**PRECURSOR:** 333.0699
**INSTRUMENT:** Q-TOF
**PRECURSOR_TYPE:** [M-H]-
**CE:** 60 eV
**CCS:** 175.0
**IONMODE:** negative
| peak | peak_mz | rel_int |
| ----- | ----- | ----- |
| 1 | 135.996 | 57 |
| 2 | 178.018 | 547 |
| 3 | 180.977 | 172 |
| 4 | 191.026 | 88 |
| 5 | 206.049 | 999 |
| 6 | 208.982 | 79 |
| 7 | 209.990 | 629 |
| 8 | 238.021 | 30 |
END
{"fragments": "209.990 C8H5ClN3S-; 208.982 C8H4ClN3S-; 206.049 C10H9ClN3-; 191.026 C9H6ClN3-; 178.018 C8H5ClN3-", "formula": "C14H15ClN6S", "groups": "thioether, benzene ring, aryl chloride", "smiles": "CCn1c(SCCc2c[nH]nn2)nnc1-c1cccc(Cl)c1"}
